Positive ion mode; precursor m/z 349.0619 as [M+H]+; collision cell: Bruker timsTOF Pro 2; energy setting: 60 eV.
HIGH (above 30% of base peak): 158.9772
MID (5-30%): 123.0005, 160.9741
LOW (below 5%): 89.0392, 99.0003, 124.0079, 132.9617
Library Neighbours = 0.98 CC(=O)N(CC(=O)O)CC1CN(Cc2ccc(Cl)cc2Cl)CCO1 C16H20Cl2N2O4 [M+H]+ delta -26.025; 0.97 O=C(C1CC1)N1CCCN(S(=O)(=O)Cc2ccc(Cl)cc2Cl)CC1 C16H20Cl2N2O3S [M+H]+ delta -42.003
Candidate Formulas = C16H14Cl2N4O (+0.5 ppm), C12H19Cl2FO6 (+1.0 ppm), C19H15ClF2S (-1.4 ppm); 132 CHNOPSFCl formulas within 10 ppm
Formula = C16H14Cl2N4O
Fragments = 158.9772 C7H5Cl2+; 124.0079 C7H5Cl+; 123.0005 C7H4Cl+
Groups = tertiary amine; benzene ring; pyridine; aryl chloride
Smiles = CN(Cc1cc(Cl)cc(Cl)c1)Cc1nc(-c2ccccn2)no1
